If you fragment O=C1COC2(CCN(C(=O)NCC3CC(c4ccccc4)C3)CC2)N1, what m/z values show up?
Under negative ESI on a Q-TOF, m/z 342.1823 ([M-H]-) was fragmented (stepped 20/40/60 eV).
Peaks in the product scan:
# > 30 %
96.046 / 155.083
# 5–30 %
97.077 / 108.046 / 126.056 / 342.182
# ≤ 5 %
68.051 / 138.057 / 203.120
CCS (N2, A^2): 187.9
